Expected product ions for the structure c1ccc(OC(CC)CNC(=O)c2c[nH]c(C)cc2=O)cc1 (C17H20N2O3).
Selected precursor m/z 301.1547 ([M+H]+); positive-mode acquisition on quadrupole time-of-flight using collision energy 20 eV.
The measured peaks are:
#mz	Relative	label
207.113	100	C11H15N2O2+
136.040	64	C7H6NO2+
153.067	34	C7H9N2O2+
301.155	30	C17H21N2O3+
165.067	12	C8H9N2O2+
72.081	9	C4H10N+
135.056	8	C7H7N2O+
189.103	8	C11H13N2O+
166.124	2	C10H16NO+
